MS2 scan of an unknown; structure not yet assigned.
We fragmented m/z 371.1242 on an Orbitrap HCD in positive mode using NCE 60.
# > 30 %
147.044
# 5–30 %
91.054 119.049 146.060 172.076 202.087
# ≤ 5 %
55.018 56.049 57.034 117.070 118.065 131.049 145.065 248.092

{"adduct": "[M]+", "formula": "C19H19N2O6+", "groups": "carboxylic acid, amide, phenol, benzene ring, pyridine", "smiles": "c1cc[n+](CCC(NC(=O)C=Cc2ccc(O)cc2)C(=O)O)cc1C(=O)O"}
